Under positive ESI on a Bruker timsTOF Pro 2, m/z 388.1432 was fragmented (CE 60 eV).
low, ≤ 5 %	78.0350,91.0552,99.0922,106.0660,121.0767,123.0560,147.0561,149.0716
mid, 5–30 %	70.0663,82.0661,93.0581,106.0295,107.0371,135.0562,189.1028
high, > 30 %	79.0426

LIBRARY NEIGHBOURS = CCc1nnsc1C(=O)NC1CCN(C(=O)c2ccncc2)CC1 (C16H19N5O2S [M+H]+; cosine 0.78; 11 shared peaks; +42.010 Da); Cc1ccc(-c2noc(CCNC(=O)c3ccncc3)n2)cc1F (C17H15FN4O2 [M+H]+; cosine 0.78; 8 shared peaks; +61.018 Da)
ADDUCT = [M+H]+
CANDIDATE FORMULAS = C20H22ClN3O3 (+2.5 ppm), C14H22F4N3O3P (+6.3 ppm), C12H19FN9O3P (+6.9 ppm); 110 CHNOPSFCl formulas within 10 ppm
FORMULA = C20H22ClN3O3
PRECURSOR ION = C20H23ClN3O3+
SMILES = CC(Oc1ccccc1Cl)C(=O)NC1CCN(C(=O)c2ccncc2)CC1
